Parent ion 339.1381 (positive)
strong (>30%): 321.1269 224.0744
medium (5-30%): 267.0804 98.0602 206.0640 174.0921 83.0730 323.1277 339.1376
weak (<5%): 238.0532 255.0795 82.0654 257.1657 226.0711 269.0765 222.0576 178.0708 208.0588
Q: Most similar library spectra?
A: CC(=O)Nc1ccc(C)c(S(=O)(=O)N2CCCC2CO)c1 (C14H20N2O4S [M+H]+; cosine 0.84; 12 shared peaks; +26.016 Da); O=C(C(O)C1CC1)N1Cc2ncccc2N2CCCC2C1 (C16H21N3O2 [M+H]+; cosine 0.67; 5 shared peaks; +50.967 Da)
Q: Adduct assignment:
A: [M+H]+
Q: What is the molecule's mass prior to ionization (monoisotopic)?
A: 338.1300
Q: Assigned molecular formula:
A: C16H22N2O4S
Q: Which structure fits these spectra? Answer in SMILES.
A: O=C(Nc1cccc(S(=O)(=O)N2CCCC(O)C2)c1)C1CCC1
Q: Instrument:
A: Bruker timsTOF Pro 2
Q: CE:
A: 20 eV
Q: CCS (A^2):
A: 178.2
